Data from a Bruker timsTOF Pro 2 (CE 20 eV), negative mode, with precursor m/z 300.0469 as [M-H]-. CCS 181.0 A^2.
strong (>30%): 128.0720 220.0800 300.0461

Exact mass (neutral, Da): 301.0539. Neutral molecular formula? C13H16ClNO3S. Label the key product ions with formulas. 220.0800 C12H14NOS-; 128.0720 C6H10NO2-. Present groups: carboxylic acid; amide; piperidine; thiophene; aryl chloride. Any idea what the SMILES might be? O=C(O)C1CCCN(C(=O)CCc2cc(Cl)cs2)C1.
